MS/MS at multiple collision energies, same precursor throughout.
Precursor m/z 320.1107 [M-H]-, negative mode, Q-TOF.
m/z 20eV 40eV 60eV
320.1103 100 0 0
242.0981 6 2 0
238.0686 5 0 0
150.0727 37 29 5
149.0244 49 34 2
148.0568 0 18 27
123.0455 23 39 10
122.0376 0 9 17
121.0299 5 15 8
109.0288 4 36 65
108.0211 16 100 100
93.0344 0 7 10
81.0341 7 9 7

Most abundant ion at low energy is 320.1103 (C17H16F2NO3-); at high energy it is 108.0211 (C6H4O2-).
fragments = 150.0727 C9H9FN-; 149.0244 C8H5O3-; 148.0568 C9H7FN-; 123.0455 C7H7O2-; 122.0376 C7H6O2-; 121.0299 C7H5O2-; 109.0288 C6H5O2-; 108.0211 C6H4O2-
formula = C17H17F2NO3
smiles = C(=O)(COc1ccccc1O)NCC(C)c1ccc(F)cc1F
